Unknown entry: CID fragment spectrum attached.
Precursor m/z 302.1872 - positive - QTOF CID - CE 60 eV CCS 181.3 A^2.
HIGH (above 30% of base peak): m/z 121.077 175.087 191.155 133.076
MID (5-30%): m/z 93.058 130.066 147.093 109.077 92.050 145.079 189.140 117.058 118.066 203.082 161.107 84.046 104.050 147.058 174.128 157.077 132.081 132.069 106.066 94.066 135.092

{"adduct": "[M+H]+", "neutral_mass": "301.1790", "precursor_ion": "C17H24N3O2+", "fragments": "191.155 C12H19N2+, 175.087 C10H11N2O+, 121.077 C7H9N2+", "formula": "C17H23N3O2", "rdbe": "8", "groups": "amide, lactam, aniline nitrogen, benzene ring", "smiles": "O=C1CC(C(=O)Nc2cccc(N3CCCCCC3)c2)CN1"}
